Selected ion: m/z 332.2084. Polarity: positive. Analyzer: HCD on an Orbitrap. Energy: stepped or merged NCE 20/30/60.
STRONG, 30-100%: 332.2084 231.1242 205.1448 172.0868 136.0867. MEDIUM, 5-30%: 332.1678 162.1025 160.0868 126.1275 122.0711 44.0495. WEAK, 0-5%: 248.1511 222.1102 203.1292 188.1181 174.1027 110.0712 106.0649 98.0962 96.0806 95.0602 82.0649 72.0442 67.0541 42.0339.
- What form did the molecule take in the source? [M+H]+
- Neutral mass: 331.2008
- Which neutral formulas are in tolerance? C17H25N5O2 (+0.9 ppm), C15H30N3O3P (-4.1 ppm), C16H30ClN3O2 (-4.6 ppm); 11 CHNOPSFCl formulas within 5 ppm
- Which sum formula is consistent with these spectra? C17H25N5O2
- Give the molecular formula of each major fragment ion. 231.1242 C12H15N4O+, 205.1448 C11H17N4+, 172.0868 C10H10N3+, 160.0868 C9H10N3+, 136.0867 C7H10N3+
- SMILES: Cc1ccnc(N2CC3CN(C(=O)NC4CCOCC4)CC3C2)n1
